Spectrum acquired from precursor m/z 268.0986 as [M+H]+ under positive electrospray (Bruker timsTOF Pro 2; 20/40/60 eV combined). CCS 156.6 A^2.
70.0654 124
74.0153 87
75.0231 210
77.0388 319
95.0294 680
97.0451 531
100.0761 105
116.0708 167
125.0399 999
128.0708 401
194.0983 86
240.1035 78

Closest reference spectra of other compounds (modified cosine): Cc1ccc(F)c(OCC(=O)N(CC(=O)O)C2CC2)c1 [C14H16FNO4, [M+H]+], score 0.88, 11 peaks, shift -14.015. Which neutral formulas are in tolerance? C13H14FNO4 (+2.4 ppm), C14H10FN5 (-2.6 ppm), C9H13N7OS (+4.1 ppm), C11H19F2NS2 (-5.1 ppm); 20 CHNOPSFCl formulas within 10 ppm. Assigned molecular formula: C13H14FNO4. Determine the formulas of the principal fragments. 128.0708 C6H10NO2+, 125.0399 C7H6FO+, 116.0708 C5H10NO2+, 97.0451 C6H6F+, 95.0294 C6H4F+, 77.0388 C6H5+, 75.0231 C6H3+, 70.0654 C4H8N+. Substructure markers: 77.0388 = phenyl. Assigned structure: O=C(O)CN(C(=O)COc1ccccc1F)C1CC1.
